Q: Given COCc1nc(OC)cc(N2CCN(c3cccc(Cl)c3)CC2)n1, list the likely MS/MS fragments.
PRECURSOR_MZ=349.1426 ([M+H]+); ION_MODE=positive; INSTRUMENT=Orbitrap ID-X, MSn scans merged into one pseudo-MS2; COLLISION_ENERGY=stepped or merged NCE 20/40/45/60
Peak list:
45.0335 <0.14>  55.0416 <0.13>  56.0494 <0.17>  80.0368 <0.13>  86.0599 <0.13>  108.0317 <0.18>  115.0542 <0.55>  116.0620 <0.19>  143.0728 <0.96>  151.0739 <0.42>  164.0818 <0.82>  178.0418 <1.00>  178.0975 <0.12>  196.1079 <0.66>  222.1238 <0.51>  349.1421 <0.30>
